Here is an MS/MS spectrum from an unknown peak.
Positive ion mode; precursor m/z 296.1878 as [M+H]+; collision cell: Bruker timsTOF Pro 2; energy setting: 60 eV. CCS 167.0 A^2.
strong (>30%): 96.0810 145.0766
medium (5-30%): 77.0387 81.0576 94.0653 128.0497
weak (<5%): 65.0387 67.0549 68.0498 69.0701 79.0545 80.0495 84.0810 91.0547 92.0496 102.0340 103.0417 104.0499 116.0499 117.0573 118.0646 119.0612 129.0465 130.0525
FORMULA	C17H21N5
SMILES	Cn1c(CN2CCCC2Cn2cccn2)nc2ccccc21
